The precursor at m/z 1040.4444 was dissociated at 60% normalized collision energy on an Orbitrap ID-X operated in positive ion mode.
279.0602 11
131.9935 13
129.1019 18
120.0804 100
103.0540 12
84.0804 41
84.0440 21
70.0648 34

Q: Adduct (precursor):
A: [M+H]+
Q: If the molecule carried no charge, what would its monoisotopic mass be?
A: 1039.4368
Q: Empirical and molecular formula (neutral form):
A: C46H65N13O11S2
Q: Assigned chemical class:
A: Carboxylic acids and derivatives / Amino acids, peptides, and analogues
Q: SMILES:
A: NCCCCC(NC(=O)C1CCCN1C(=O)C1CSSCC(N)C(=O)NC(Cc2ccccc2)C(=O)NC(Cc2ccccc2)C(=O)NC(CCC(N)=O)C(=O)NC(CC(N)=O)C(=O)N1)C(=O)NCC(N)=O
Q: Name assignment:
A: Felypressin
